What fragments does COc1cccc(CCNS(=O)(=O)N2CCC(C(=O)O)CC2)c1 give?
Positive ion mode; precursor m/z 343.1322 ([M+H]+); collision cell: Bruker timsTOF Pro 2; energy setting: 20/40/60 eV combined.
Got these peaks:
MODERATE (5-30%)	103.0548, 105.0706, 130.0870, 164.0385, 214.0538, 325.1221, 343.1324
INTENSE (30-100%)	135.0810
Collision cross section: 168.2
